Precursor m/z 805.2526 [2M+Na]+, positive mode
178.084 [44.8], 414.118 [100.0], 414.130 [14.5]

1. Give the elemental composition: C19H22ClN3O4
2. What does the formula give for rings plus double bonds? 10
3. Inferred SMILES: O1CCC(N(CCC(=O)O)C(=O)c2cnn(-c3ccccc3Cl)c2C)CC1
4. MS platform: Bruker timsTOF Pro 2
5. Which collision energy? 60 eV
6. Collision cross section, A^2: 273.7
